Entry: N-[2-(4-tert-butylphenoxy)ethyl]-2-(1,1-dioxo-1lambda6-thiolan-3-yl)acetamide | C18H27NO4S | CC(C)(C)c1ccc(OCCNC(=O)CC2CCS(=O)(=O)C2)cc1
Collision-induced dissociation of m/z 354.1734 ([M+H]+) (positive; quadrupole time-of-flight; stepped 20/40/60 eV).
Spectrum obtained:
High (>30%) | 160.0429 [C6H10NO2S+], 204.0690 [C8H14NO3S+], 298.1117 [C14H20NO4S+]
Mid (5-30%) | 110.0603 [C6H8NO+], 124.0761 [C7H10NO+], 133.0316 [C5H9O2S+], 138.0911 [C8H12NO+], 139.1001 [C8H13NO+], 161.0265 [C6H9O3S+], 260.1648 [C16H22NO2+], 299.1108, 354.1744 [C18H28NO4S+]
Low (<5%) | 97.0113, 111.0679 [C6H9NO+], 206.0657
